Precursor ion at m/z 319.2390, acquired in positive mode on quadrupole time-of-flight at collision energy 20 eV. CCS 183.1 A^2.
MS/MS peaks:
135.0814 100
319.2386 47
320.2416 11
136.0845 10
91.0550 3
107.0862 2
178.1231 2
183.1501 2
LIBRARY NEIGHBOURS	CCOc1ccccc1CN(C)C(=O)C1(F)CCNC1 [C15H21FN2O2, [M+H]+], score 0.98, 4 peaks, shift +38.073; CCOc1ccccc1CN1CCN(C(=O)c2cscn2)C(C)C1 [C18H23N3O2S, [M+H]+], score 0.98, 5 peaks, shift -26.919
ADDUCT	[M+H]+
FORMULA	C19H30N2O2
PRECURSOR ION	C19H31N2O2+
SMILES	CCOc1ccccc1CN(C)CC(=O)NCC1CCCCC1
